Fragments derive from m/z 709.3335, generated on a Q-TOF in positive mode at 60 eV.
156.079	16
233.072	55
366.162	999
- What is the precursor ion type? [2M+Na]+
- Identify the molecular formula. C19H25N3OS
- SMILES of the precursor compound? CC(NC(=O)N1CCc2ccccc2C1)c1nc(C(C)(C)C)cs1
